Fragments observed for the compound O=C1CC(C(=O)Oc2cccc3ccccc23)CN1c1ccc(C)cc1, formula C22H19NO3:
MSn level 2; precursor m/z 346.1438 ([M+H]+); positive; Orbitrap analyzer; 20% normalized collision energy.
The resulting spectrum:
intense	120.0806 [C8H10N+],174.0914 [C11H12NO+],346.1438 [C22H20NO3+]
moderate	145.0647 [C10H9O+],202.0863 [C12H12NO2+],220.0970 [C12H14NO3+]
